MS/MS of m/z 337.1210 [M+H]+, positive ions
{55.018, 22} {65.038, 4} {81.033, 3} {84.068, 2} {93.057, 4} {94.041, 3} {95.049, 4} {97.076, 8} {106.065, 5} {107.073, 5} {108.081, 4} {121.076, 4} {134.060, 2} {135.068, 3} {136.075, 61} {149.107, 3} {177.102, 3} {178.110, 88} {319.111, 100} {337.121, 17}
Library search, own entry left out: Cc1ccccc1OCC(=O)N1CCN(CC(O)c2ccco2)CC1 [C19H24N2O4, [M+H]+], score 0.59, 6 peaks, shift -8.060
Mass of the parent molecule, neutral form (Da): 336.1144
Which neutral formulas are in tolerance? C14H22FO6P (-0.2 ppm), C9H14F6N6O (+1.2 ppm), C16H20N2O4S (-1.9 ppm), C11H23F3N2O2S2 (-4.7 ppm); 42 CHNOPSFCl formulas within 5 ppm
Based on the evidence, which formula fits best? C16H20N2O4S
Suggested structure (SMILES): C1CN(S(=O)(=O)c2ccccc2)CCN1CC(O)c1ccco1
Instrument: Orbitrap ID-X, MSn scans merged into one pseudo-MS2
Collision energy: NCE 15/20/40/60 merged
